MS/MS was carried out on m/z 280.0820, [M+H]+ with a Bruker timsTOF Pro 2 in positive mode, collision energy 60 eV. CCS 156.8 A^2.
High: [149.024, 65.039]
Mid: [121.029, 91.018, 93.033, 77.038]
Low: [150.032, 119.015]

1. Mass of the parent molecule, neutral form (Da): 279.0743
2. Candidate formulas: C13H13NO6 (+1.6 ppm), C7H15F2NO8 (-6.6 ppm), C8H15Cl2N7 (-6.7 ppm); 27 CHNOPSFCl formulas within 10 ppm
3. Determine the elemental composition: C13H13NO6
4. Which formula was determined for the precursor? C13H14NO6+
5. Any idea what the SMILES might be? O=C(NC1CCOC1C(=O)O)c1cccc2c1OCO2
